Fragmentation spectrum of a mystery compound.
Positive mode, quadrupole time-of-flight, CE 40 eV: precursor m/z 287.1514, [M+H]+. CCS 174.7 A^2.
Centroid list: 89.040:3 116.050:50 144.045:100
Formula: C15H18N4O2
Smiles: NC(=O)CN1CCN(C(=O)c2ccc3cc[nH]c3c2)CC1
